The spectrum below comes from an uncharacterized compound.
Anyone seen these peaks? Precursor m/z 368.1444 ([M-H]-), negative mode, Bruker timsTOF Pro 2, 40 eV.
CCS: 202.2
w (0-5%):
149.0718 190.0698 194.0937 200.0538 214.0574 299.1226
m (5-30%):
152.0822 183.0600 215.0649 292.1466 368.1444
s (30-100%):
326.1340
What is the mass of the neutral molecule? 369.1511
Can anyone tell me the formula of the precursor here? C20H22N3O2S-
Note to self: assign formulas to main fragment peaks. 326.1340 C18H20N3OS-; 299.1226 C17H19N2OS-; 215.0649 C12H11N2S-; 200.0538 C12H10NS-; 183.0600 C8H11N2OS-
m/z 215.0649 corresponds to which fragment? C12H11N2S-
What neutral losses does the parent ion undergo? C2H2O (ketene) to 326.1340
From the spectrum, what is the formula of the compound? C20H23N3O2S
Rings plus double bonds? 11
Substructures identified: amide, benzene ring, piperidine, thiazole
Predicted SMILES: CC(=O)N1CCCCC1C(=O)Nc1nc(-c2ccc3c(c2)CCC3)cs1
So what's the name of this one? 1-acetyl-N-[4-(2,3-dihydro-1H-inden-5-yl)-1,3-thiazol-2-yl]piperidine-2-carboxamide
